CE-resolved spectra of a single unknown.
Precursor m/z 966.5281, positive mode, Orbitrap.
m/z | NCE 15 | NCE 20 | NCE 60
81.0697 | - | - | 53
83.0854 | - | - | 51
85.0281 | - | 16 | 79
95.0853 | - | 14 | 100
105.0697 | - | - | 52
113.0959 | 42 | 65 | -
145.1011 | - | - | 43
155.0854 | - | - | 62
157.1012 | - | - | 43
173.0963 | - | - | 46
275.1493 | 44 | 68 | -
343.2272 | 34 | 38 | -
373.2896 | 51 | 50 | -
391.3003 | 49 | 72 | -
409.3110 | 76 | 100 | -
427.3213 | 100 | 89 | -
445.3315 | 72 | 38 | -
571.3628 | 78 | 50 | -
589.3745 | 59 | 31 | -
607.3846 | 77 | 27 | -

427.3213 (C28H43O3+) dominates at low energy and 95.0853 (C7H11+) at high energy.
adduct: [M+NH4]+
fragments: 607.3846 C34H55O9+, 589.3745 C34H53O8+, 571.3628 C34H51O7+, 445.3315 C28H45O4+, 427.3213 C28H43O3+, 409.3110 C28H41O2+, 113.0959 C7H13O+, 95.0853 C7H11+
formula: C46H76O20
smiles: CC(C)=C(C)CC(O)C(C)C1CCC2C3C4OC4C4(O)CC(OC5OC(CO)C(OC6OC(CO)C(OC7OC(CO)C(O)C(O)C7O)C(O)C6O)C(O)C5O)CC(O)C4(C)C3CCC12C
